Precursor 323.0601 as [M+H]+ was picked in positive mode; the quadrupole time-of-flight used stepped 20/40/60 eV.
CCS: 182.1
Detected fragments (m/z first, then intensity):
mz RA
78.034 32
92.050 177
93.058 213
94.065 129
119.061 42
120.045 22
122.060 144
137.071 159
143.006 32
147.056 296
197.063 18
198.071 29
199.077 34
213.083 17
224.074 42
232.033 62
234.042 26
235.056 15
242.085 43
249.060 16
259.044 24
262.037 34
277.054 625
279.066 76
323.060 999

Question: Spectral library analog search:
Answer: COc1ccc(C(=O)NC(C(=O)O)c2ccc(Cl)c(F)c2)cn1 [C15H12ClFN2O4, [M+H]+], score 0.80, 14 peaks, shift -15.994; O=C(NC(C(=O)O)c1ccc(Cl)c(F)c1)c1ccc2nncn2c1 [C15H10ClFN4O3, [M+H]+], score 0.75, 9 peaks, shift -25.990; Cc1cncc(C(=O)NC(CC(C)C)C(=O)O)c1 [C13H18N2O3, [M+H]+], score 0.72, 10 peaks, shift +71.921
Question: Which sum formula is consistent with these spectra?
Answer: C15H12ClFN2O3
Question: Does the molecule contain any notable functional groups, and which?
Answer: carboxylic acid, amide, benzene ring, pyridine, aryl fluoride, aryl chloride
Question: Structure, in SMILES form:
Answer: Cc1ccc(C(=O)NC(C(=O)O)c2ccc(Cl)c(F)c2)cn1
